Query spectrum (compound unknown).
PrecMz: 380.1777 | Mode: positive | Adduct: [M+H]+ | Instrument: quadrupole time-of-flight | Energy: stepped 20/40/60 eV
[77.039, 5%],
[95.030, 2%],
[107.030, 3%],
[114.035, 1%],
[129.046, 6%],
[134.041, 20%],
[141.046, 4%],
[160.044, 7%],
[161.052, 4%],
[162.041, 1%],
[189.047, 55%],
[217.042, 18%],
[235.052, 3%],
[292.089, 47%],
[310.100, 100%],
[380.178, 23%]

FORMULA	C22H22FN3O2
SMILES	CC(C)C(C)N(C(=O)c1nn(-c2ccc(F)cc2)ccc1=O)c1ccccc1
NAME	1-(4-fluorophenyl)-N-(3-methylbutan-2-yl)-4-oxo-N-phenyl-1,4-dihydropyridazine-3-carboxamide
